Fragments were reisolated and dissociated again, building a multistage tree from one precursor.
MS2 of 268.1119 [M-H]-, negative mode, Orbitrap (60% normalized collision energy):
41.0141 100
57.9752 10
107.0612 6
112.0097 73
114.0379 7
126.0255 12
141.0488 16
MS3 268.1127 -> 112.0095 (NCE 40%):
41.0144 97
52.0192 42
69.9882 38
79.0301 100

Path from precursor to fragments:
C12H18N3O2S- -(C8H14NO2)-> C4H4N2S-
{"formula": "C12H19N3O2S", "smiles": "c1(NC(=O)NCC2CCCO2)nc(CC)c(C)s1"}
